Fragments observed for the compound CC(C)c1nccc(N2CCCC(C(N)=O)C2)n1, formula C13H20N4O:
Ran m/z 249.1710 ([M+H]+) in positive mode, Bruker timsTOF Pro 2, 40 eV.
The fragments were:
# mass	I(rel)
249.171	100.0
190.134	37.4
233.140	33.5
204.150	24.3
70.029	18.9
234.146	17.7
150.104	16.8
139.087	12.7
151.111	12.3
176.119	11.4
162.103	10.8
122.084	9.7
138.103	8.7
206.166	8.1
164.118	8.0
111.092	7.2
CCS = 156.3
